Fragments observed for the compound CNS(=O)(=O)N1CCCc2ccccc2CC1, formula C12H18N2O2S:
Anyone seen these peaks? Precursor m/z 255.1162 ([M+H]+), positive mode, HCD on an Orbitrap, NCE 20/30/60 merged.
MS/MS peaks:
# mid (5-30%)
91.0538 [C7H7+], 131.0853 [C10H11+], 132.0805 [C9H10N+], 224.0740 [C11H14NO2S+], 225.0679 [C10H13N2O2S+]
# high (30-100%)
117.0696 [C9H9+], 160.1120 [C11H14N+], 255.1161 [C12H19N2O2S+]
